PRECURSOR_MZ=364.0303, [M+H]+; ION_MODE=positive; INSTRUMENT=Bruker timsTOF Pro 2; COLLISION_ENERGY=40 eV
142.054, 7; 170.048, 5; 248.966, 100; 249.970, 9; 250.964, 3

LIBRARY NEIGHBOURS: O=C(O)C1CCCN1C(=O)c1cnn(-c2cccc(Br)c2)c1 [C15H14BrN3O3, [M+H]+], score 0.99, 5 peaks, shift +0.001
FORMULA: C15H14BrN3O3
FRAGMENTS: 248.966 C10H6BrN2O+; 170.048 C10H6N2O+; 142.054 C9H6N2+
GROUPS: carboxylic acid, amide, benzene ring, pyrrolidine, pyrazole, aryl bromide
SMILES: O=C(O)C1CCN(C(=O)c2cnn(-c3cccc(Br)c3)c2)C1
